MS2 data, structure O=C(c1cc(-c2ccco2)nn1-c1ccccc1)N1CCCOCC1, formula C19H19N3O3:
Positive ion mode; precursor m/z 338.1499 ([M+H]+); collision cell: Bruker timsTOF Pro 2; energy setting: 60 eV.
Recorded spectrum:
# Mass|INTENSITY
179.061|100
154.066|88
237.066|49
155.061|47
127.055|44
106.029|43
128.061|30
181.076|26
89.038|21
129.071|19
116.050|18
77.039|18
153.058|16
208.064|14
128.050|11
142.053|11
Ion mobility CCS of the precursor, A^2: 261.4
